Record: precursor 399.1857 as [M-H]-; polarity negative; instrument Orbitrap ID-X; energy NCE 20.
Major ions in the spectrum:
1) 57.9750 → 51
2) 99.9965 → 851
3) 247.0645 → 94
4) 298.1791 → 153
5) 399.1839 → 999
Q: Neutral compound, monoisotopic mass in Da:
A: 400.1933
Q: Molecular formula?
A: C21H28N4O2S
Q: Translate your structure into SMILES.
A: CC(C)C1CCC(C(=O)NC(Cc2ccccc2)C(=O)Nc2nncs2)CC1
